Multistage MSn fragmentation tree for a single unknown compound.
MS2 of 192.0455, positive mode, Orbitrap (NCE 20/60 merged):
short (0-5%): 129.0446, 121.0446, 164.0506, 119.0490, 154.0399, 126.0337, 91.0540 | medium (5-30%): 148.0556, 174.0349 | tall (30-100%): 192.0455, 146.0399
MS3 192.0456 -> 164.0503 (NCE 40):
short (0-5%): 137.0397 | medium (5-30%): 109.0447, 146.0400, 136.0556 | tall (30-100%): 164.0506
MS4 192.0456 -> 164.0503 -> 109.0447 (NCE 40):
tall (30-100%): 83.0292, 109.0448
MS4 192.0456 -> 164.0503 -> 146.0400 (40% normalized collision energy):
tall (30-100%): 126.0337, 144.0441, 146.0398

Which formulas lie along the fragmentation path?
C10H7FNO2+ -(CO)-> C9H7FNO+ -(C2HNO)-> C7H6F+
C10H7FNO2+ -(CO)-> C9H7FNO+ -(H2O)-> C9H5FN+
Question: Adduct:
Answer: [M+H]+
Question: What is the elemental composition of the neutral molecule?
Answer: C10H6FNO2
Question: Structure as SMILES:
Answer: O=C(O)c1ccc(F)c2ccncc12
Question: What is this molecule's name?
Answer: 5-fluoroisoquinoline-8-carboxylic acid
